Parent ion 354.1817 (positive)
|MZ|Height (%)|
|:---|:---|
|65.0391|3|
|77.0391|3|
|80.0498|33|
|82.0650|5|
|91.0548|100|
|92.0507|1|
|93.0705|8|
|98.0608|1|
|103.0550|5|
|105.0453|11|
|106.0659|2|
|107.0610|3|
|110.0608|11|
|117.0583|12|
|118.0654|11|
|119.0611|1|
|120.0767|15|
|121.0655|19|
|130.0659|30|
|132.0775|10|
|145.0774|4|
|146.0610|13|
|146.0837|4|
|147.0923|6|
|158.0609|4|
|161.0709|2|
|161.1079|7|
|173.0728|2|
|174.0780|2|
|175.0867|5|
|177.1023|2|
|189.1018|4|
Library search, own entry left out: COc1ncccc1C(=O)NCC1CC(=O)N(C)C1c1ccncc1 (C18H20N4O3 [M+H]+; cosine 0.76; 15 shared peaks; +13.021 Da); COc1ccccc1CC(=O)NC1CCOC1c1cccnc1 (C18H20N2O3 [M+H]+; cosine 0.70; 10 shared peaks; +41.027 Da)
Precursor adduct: [M+H]+
Monoisotopic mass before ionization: 353.1739
Formula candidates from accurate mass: C20H23N3O3 (+1.4 ppm), C18H20FN7 (-5.7 ppm), C13H28FN5OS2 (+7.1 ppm); 46 CHNOPSFCl formulas within 10 ppm
So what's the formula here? C20H23N3O3
Product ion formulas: 146.0610 C9H8NO+, 130.0659 C9H8N+, 121.0655 C8H9O+, 117.0583 C8H7N+, 110.0608 C6H8NO+, 105.0453 C6H5N2+, 91.0548 C7H7+, 80.0498 C5H6N+
Which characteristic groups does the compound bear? amide; lactam; methoxy; benzene ring; pyridine
Molecular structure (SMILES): COc1ccccc1CC(=O)NCC1CC(=O)N(C)C1c1ccncc1
Which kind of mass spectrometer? Bruker timsTOF Pro 2
Collision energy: 60 eV
CCS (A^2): 185.4
